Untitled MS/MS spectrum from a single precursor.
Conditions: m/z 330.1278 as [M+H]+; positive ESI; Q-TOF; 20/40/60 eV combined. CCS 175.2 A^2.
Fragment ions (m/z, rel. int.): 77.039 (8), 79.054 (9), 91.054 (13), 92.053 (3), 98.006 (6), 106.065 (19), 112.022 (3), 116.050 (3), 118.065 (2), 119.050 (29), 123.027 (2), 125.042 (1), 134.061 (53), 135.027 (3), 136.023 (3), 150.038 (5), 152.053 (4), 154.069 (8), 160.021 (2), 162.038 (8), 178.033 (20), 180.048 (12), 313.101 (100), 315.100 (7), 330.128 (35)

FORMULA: C17H19N3O2S
SMILES: c1nc(C2CCCC2)c(C(=O)NCc2cccc(C(N)=O)c2)s1
